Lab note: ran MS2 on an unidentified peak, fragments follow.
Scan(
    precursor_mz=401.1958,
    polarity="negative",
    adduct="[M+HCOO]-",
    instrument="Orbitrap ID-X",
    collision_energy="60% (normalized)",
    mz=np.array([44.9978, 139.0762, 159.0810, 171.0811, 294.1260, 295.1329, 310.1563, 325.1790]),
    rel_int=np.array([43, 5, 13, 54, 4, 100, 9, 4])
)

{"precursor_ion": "C23H29O6-", "formula": "C22H28O4", "smiles": "CC1CC2C3CCC4=CC(=O)C=CC4(C)C3=CCC2(C)C1(O)C(=O)CO", "name": "vamorolone"}
